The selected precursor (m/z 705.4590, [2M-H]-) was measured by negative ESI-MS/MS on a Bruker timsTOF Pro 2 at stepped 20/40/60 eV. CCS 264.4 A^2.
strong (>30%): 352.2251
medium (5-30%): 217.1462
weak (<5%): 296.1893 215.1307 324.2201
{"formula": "C19H27N7", "precursor_ion": "C38H53N14-", "smiles": "c1c(CN2CC(c3nc(C4CC4)n[nH]3)C(C3CC3)C2)nnn1C1CCC1"}
